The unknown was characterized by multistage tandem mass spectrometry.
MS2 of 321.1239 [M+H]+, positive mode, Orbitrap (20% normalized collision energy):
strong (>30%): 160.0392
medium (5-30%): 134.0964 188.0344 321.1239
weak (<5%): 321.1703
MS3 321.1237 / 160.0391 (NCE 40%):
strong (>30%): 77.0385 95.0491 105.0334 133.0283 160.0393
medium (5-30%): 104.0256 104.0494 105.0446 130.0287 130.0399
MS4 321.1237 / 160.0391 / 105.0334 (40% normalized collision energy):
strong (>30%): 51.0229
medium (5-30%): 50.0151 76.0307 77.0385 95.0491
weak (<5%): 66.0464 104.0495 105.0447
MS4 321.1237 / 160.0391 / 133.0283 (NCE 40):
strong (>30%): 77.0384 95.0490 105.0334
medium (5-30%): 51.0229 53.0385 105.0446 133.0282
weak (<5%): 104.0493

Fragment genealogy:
C19H17N2O3+, minus C10H11NO gives C9H6NO2+, minus C2HNO gives C7H5O+
C19H17N2O3+, minus C10H11NO gives C9H6NO2+, minus CHN gives C8H5O2+
State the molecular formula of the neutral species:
C19H16N2O3
Structure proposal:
c1ccc2c(c1)C(=O)N(CC(=O)N1CCCc3ccccc31)C2=O
